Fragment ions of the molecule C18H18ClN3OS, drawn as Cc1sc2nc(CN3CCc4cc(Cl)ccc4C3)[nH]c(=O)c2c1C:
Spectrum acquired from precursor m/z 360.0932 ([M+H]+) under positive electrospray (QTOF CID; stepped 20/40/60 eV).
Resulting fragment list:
115.0547 <4> (C9H7+); 116.0625 <3> (C9H8+);
117.0704 <2> (C9H9+); 138.0378 <3>;
139.0323 <3> (C6H7N2S+); 144.0813 <4> (C10H10N+);
145.0885 <4> (C10H11N+); 151.0326 <8> (C7H7N2S+);
153.0473 <4> (C9H10Cl+); 166.0331 <58>;
180.0583 <66> (C8H10N3S+); 193.0440 <57>;
222.0709 <3>; 360.0939 <100> (C18H19ClN3OS+)
Collision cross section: 188.0
